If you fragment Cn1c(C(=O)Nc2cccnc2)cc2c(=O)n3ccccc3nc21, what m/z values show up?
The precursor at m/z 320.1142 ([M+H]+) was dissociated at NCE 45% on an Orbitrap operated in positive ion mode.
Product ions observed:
70.0647 4
96.0440 2
121.0392 100
172.0867 3
198.0661 4
200.0816 17
226.0613 16
